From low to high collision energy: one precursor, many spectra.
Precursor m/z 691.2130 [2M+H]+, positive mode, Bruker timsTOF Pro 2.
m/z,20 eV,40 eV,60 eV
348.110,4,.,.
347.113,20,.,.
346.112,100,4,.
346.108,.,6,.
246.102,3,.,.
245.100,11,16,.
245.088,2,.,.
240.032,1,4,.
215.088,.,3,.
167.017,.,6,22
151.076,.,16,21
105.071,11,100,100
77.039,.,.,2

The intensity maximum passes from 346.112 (C18H20NO4S+) at low energy to 105.071 (C8H9+) at high energy.
Formula: C18H19NO4S
Smiles: Cc1ccc(CN(CC(=O)O)C(=O)c2cc3c(s2)CCOC3)cc1
